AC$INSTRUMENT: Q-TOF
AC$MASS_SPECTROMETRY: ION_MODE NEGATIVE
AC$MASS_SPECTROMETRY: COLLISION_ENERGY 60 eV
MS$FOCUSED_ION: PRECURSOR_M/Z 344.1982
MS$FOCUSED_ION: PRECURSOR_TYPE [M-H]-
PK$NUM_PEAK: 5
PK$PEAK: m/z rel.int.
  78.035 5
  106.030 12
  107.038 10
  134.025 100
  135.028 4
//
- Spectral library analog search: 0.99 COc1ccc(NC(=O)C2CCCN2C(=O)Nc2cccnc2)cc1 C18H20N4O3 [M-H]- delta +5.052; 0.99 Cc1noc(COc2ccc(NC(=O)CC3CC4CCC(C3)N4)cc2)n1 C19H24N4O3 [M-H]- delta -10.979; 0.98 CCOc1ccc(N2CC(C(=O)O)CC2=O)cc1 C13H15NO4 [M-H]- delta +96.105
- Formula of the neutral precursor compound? C19H27N3O3
- Which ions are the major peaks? 134.025 C7H4NO2-; 107.038 C6H5NO-; 106.030 C6H4NO-; 78.035 C5H4N-
- Name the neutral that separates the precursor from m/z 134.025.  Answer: C12H22N2O
- Give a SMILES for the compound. NC(=O)N1CCCC1C(=O)Nc1ccc(OCC2CCCCC2)cc1
